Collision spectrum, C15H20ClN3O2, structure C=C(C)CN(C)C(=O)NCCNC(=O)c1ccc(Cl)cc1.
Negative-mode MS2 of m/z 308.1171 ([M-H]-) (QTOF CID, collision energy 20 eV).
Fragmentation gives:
abundant [above 30% of base peak]:
223.0281
less abundant [5-30%]:
154.0060 308.1177 224.0272
low abundance [below 5%]:
224.0364
CCS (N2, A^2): 174.8
